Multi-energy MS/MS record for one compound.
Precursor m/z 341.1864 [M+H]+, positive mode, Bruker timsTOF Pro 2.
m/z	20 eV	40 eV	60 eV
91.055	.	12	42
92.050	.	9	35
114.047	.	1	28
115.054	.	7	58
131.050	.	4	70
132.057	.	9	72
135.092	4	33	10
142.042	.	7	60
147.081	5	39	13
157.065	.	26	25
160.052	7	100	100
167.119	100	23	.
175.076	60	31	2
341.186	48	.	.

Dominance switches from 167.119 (C9H15N2O+) to 160.052 (C10H8O2+) across the collision energy range.
{"fragments": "175.076 C11H11O2+; 167.119 C9H15N2O+; 160.052 C10H8O2+; 157.065 C11H9O+; 147.081 C10H11O+; 142.042 C10H6O+; 135.092 C8H11N2+; 132.057 C9H8O+", "formula": "C20H24N2O3", "smiles": "COCCN(Cc1ccccn1)C(=O)C1CC1c1ccc(OC)cc1"}
